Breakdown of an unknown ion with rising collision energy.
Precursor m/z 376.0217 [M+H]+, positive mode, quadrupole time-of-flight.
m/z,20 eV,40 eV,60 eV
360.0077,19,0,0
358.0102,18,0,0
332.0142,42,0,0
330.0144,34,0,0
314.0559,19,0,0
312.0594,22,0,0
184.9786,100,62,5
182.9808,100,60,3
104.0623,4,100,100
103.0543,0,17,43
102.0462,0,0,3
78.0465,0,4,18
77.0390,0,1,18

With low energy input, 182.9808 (C8H8Br+) is the prominent product ion; with high energy input, 104.0623 (C8H8+) is.
{"fragments": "358.0102 C14H17BrNO3S+, 330.0144 C13H17BrNO2S+, 182.9808 C8H8Br+, 104.0623 C8H8+, 103.0543 C8H7+, 78.0465 C6H6+, 77.0390 C6H5+", "formula": "C14H18BrNO4S", "name": "1-[2-(2-bromophenyl)ethanesulfonyl]piperidine-4-carboxylic acid", "smiles": "O=C(O)C1CCN(S(=O)(=O)CCc2ccccc2Br)CC1"}
